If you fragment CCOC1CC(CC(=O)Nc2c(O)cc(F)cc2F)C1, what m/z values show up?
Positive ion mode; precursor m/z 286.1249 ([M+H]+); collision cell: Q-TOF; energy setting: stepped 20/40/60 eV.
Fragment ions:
67.055:6[C5H7+] 71.050:21[C4H7O+] 89.021:8 95.050:7 96.025:17 99.081:23[C6H11O+] 113.060:30[C6H9O2+] 116.031:100[C5H4F2N+] 124.020:9 141.092:18[C8H13O2+] 144.026:80[C6H4F2NO+] 146.042:7[C6H6F2NO+] 156.026:8[C7H4F2NO+] 172.021:30[C7H4F2NO2+] 198.073:23[C10H10F2NO+] 240.084:37[C12H12F2NO2+]
